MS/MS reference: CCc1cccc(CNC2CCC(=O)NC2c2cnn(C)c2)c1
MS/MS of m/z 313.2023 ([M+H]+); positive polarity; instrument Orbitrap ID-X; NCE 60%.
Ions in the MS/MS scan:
MAJOR, above 30% of base peak	119.085
MODERATE, 5-30%	91.054,117.070
MINOR, below 5%	79.054,93.070,95.060,103.054,104.062,148.087,150.102
